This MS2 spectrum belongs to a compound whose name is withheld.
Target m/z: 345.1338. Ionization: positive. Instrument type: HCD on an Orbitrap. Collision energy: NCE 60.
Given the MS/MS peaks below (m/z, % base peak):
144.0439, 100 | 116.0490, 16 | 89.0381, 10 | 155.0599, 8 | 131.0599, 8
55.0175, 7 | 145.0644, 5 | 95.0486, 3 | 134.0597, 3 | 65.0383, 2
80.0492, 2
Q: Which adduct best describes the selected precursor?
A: [M+H]+
Q: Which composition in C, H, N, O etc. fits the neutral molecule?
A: C20H16N4O2
Q: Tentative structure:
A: O=C(c1cc2ccccc2[nH]1)N1CC(c2nc(-c3ccccc3)no2)C1
